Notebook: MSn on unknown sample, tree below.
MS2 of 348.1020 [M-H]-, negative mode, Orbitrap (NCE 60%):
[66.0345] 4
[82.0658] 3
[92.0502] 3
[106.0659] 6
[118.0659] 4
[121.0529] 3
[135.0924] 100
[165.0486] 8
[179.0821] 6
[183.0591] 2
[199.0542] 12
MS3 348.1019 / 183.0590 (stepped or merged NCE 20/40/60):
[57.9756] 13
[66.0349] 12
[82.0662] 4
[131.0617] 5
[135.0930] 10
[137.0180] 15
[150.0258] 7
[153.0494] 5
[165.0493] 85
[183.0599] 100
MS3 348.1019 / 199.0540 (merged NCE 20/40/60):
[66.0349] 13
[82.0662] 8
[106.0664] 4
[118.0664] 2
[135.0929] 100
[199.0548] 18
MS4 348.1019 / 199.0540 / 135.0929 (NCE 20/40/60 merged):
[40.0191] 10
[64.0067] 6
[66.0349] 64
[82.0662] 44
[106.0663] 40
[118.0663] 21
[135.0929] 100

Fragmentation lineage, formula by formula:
C16H18N3O4S-, minus C8H7NO3 gives C8H11N2OS-
C16H18N3O4S-, minus C8H7NO2 gives C8H11N2O2S-, minus O2S gives C8H11N2-
FORMULA	C16H19N3O4S
SMILES	CN(c1ccc(C(=O)O)cc1)S(=O)(=O)c1c2c(nn1C)CCCC2
